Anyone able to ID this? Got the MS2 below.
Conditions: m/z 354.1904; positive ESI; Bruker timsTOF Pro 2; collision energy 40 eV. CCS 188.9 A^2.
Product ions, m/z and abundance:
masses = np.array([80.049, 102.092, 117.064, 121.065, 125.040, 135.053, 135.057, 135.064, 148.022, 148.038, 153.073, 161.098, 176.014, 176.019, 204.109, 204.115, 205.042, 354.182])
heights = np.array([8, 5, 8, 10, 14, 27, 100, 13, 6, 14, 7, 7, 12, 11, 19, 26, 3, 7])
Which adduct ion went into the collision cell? [M+Na]+. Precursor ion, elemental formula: C17H25N5NaO2+. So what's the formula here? C17H25N5O2. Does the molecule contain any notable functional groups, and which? amide, pyrazole. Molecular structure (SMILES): CCc1nnc(CC2CCC(NC(=O)c3c(C)nn(C)c3C)C2)o1.
